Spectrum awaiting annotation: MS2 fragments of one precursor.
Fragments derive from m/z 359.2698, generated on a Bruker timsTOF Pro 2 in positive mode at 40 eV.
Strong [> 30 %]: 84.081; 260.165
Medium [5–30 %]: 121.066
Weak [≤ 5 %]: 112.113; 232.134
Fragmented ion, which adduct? [M+H]+. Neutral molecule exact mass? 358.2620. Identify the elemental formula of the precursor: C22H35N2O2+. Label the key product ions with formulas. 260.165 C16H22NO2+, 121.066 C8H9O+, 112.113 C7H14N+, 84.081 C5H10N+. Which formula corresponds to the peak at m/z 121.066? C8H9O+. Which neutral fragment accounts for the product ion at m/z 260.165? C6H13N. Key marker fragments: 121.066 = methoxybenzyl; 84.081 = tetrahydropyridinium (piperidine type). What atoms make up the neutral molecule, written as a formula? C22H34N2O2. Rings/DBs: 7. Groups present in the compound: amide, methoxy, tertiary amine, benzene ring, piperidine. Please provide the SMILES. COc1ccc(CC(=O)N2CCCCC2CCN2CCCCCC2)cc1.
